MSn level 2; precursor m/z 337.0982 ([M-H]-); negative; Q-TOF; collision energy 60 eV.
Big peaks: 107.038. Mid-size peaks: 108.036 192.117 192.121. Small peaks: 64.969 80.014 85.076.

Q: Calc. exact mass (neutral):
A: 338.1049
Q: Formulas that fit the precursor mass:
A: C14H18N4O4S (+1.8 ppm), C12H20F2N4OS2 (+2.4 ppm), C16H16F2N2O4 (-6.9 ppm), C18H10N8 (+7.8 ppm), C16H22ClF3S (-8.3 ppm); 82 CHNOPSFCl formulas within 10 ppm
Q: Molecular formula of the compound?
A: C14H18N4O4S
Q: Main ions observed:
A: 64.969 HO2S-
Q: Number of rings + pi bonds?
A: 8
Q: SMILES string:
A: O=S(=O)(Cc1ccon1)N1CCN(Cc2ncccc2O)CC1
